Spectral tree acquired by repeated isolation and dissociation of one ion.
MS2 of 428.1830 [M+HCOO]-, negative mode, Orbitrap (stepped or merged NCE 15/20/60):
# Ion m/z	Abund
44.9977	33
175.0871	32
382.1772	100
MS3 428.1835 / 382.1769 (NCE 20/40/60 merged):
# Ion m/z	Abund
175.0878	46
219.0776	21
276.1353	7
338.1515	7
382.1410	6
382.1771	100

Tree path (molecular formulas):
C22H26N3O6-, minus CH2O2 gives C21H24N3O4-
Formula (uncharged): C21H25N3O4. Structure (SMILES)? COc1ccccc1CN(CCO)C(=O)c1ccc2c(c1)NC(=O)C(C)N2C.
